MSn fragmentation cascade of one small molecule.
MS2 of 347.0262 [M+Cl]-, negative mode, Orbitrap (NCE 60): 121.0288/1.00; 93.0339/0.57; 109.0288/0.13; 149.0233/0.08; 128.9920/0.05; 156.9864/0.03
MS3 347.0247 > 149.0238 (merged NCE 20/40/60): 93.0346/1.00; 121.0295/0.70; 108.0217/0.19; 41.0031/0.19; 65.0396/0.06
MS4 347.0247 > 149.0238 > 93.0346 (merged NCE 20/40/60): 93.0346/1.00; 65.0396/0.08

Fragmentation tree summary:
C16H12ClN2O3S- -(C8H7ClN2S)-> C8H5O3- -(C2O2)-> C6H5O-
What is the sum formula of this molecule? C16H12N2O3S. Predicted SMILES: N(C(=O)C1COc2ccccc2O1)c1ccc2ncsc2c1.
